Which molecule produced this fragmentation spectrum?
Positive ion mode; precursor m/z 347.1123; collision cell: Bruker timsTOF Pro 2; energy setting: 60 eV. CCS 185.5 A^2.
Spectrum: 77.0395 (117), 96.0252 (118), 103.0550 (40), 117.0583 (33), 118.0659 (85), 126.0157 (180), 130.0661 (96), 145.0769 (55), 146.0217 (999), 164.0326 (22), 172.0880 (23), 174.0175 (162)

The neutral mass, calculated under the [M+H]+ assumption, is 347.1123 - 1.0073 = 346.1050 Da.
Of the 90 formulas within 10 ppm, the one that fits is C17H13F3N4O (+2.5 ppm, RDBE 12).
Sub-formulas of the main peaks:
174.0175 C7H3F3NO+, loss of C10H11N3
146.0217 C6H3F3N+, loss of C11H11N3O
Which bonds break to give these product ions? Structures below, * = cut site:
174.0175 *C(=O)c1ccc(C(F)(F)F)nc1
146.0217 *c1ccc(C(F)(F)F)nc1
Formula C17H13F3N4O - structure Cc1c(NC(=O)c2ccc(C(F)(F)F)nc2)cnn1-c1ccccc1.
